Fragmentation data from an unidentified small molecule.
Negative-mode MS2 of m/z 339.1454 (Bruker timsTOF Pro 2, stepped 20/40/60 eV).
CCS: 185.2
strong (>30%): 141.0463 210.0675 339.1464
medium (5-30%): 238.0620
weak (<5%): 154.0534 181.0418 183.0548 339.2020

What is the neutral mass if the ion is [M-H]-? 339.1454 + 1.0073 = 340.1527 Da.
Formula: C18H20N4O3, -2.5 ppm, RDBE 11 (one of 52 candidates at 10 ppm).
Proposed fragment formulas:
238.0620 C13H8N3O2-, loss of C5H11NO
210.0675 C12H8N3O-, loss of C6H11NO2
154.0534 C10H6N2-, loss of C8H13N2O3
141.0463 C9H5N2-, loss of C9H14N2O3
Fragment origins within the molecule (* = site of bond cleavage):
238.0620 *C(=O)CN1Cc2c(cnn2-c2ccccc2)C1=O
210.0675 *CN1Cc2c(cnn2-c2ccccc2)C1=O
154.0534 *Cc1c(*)cnn1-c1ccccc1
141.0463 *c1cnn(-c2ccccc2)c1*
Result: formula C18H20N4O3, SMILES COCC1CN(C(=O)CN2Cc3c(cnn3-c3ccccc3)C2=O)C1
